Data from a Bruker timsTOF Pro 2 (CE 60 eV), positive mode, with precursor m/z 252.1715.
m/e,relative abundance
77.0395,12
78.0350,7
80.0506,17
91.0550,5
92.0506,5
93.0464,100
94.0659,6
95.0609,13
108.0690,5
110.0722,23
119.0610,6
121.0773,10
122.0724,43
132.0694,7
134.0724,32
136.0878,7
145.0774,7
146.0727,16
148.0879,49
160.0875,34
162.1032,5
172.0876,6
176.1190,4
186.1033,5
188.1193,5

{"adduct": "[M+H]+", "formula": "C13H21N3O2", "groups": "methoxy, aniline nitrogen, morpholine, pyrimidine", "smiles": "COCC1CN(c2nccc(C)n2)CC(C)(C)O1"}
